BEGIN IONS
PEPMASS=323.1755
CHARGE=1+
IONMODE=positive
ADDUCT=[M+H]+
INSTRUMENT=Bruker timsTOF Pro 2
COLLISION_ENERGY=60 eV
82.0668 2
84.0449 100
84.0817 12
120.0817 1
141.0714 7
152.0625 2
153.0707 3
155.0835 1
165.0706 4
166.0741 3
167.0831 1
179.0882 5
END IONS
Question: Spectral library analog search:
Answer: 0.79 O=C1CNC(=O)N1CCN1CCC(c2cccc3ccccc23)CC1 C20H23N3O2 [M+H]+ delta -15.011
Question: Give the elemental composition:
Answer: C20H22N2O2
Question: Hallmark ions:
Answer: 84.0817 = tetrahydropyridinium (piperidine type)
Question: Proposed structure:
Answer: O=C1CCC(C(=O)N2CCC(c3cccc4ccccc34)CC2)N1
